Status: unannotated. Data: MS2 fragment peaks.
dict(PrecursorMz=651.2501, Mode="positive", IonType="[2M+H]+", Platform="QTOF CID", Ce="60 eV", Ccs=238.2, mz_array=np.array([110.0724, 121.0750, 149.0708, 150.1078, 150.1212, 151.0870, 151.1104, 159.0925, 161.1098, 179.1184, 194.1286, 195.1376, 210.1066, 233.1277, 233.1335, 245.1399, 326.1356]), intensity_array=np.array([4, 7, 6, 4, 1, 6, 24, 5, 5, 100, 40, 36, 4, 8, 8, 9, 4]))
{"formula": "C13H19N5O3S", "groups": "sulfonamide, imidazole, pyrazole", "smiles": "CCn1cc(C2OCCCC2NS(=O)(=O)c2ncc[nH]2)cn1"}
